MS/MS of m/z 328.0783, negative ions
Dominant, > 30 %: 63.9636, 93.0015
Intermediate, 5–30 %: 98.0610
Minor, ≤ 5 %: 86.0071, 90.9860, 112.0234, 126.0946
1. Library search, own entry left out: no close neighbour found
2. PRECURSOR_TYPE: [M-H]-
3. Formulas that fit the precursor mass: C15H20ClNO3S (+1.0 ppm), C11H19ClF2N3O2P (-4.8 ppm), C13H16F5NOS (-5.2 ppm), C8H14F3N7O2S (-7.9 ppm); 72 CHNOPSFCl formulas within 10 ppm
4. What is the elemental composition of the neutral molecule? C15H20ClNO3S
5. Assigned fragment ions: 98.0610 C5H8NO-, 93.0015 C2H5O2S-, 63.9636 O2S-
6. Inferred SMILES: CC1C(NC(=O)CCCc2ccc(Cl)cc2)CCS1(=O)=O
7. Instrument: Bruker timsTOF Pro 2
8. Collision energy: 60 eV
9. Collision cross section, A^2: 179.4
